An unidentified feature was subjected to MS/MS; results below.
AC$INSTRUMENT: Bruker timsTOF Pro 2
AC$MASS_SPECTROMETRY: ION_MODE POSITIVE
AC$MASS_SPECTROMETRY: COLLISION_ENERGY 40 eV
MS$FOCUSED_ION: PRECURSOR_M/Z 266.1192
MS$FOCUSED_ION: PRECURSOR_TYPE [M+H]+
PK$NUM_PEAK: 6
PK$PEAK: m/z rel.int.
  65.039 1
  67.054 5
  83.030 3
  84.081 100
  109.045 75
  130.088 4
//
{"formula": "C14H16FNO3", "smiles": "O=C(Cc1cccc(F)c1)NC1(C(=O)O)CCCC1"}
